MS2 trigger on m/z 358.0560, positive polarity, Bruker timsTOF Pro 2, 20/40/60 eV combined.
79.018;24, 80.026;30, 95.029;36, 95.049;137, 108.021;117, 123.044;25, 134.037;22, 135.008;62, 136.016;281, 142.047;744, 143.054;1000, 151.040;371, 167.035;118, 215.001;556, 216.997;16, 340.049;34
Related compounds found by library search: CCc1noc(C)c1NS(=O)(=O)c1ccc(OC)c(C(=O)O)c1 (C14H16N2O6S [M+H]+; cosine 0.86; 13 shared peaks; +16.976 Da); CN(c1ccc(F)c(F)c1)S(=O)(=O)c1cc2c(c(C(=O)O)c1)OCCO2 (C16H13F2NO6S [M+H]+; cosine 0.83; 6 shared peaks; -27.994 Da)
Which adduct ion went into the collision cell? [M+H]+
Candidate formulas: C15H13F2NO5S (+1.3 ppm), C11H12FN7O2S2 (+2.6 ppm), C11H21ClN3O2PS2 (-3.9 ppm), C10H8FN7O7 (+5.0 ppm), C10H16NO11P (+7.4 ppm); 126 CHNOPSFCl formulas within 10 ppm
Which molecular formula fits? C15H13F2NO5S
Loss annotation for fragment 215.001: C7H7F2N
What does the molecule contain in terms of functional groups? carboxylic acid; methoxy; aniline nitrogen; sulfonamide; benzene ring; aryl fluoride
In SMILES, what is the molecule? COc1ccc(S(=O)(=O)N(C)c2c(F)cccc2F)cc1C(=O)O
Substance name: 5-[(2,6-difluorophenyl)(methyl)sulfamoyl]-2-methoxybenzoic acid
